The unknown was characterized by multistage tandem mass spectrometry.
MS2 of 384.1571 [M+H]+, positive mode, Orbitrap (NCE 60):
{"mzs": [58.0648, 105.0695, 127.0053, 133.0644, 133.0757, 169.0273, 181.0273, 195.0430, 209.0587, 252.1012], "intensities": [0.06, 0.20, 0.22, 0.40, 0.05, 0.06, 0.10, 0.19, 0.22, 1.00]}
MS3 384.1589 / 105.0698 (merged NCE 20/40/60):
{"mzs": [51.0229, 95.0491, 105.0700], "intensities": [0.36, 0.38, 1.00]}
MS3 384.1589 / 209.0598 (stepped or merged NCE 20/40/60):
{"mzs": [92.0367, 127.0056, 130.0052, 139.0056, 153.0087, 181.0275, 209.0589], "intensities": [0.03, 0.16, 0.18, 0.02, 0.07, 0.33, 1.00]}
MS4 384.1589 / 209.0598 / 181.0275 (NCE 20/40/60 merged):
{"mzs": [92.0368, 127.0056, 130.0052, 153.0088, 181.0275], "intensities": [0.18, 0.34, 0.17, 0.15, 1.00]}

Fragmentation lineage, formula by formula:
C20H23ClN5O+, minus C12H14ClN5O gives C8H9+
C20H23ClN5O+, minus C11H13NO gives C9H10ClN4+, minus C2H4 gives C7H6ClN4+
formula	C20H22ClN5O
smiles	O=C(CCc1ccccc1)N1CCCN(c2nnc3ccc(Cl)cn23)CC1
name	1-(4-{6-CHLORO-[1,2,4]TRIAZOLO[4,3-A]PYRIDIN-3-YL}-1,4-DIAZEPAN-1-YL)-3-PHENYLPROPAN-1-ONE
